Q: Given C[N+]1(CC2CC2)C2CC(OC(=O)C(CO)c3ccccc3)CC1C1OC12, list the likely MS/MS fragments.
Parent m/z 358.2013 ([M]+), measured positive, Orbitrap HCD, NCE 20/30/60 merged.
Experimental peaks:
55.0541,67; 103.0540,100; 121.0646,58; 122.0962,41; 138.0912,91; 156.1018,40; 210.1490,70; 358.2013,59
